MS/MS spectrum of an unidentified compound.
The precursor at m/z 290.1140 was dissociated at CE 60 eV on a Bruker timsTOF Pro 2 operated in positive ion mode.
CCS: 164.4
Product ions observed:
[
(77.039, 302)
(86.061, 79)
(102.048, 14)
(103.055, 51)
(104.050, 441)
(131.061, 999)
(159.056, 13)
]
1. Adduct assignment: [M+H]+
2. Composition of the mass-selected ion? C14H16N3O4+
3. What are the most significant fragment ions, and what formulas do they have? 131.061 C8H7N2+; 86.061 C4H8NO+; 77.039 C6H5+
4. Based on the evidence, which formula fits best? C14H15N3O4
5. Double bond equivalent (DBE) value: 9
6. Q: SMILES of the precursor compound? O=C(O)C1CN(C(=O)Cc2n[nH]c3ccccc23)CCO1
7. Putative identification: 4-[2-(1H-indazol-3-yl)acetyl]morpholine-2-carboxylic acid
